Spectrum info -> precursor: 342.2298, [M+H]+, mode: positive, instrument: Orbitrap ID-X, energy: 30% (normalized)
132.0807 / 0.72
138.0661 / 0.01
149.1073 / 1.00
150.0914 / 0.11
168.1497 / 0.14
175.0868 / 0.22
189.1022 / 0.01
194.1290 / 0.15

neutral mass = 341.2216
formula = C19H27N5O
smiles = CCc1c(NC(=O)NC2CCCc3cccnc32)cnn1CC(C)C
name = 3-[5-ethyl-1-(2-methylpropyl)-1H-pyrazol-4-yl]-1-[(8S)-5,6,7,8-tetrahydroquinolin-8-yl]urea
